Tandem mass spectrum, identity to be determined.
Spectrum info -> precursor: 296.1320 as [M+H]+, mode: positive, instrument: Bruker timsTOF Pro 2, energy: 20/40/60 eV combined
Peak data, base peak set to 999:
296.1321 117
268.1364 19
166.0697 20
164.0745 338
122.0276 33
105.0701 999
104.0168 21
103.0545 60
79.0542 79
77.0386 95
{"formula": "C15H21NO3S", "smiles": "C1CC(C)S(=O)(=O)CCN1C(=O)Cc1cccc(C)c1"}
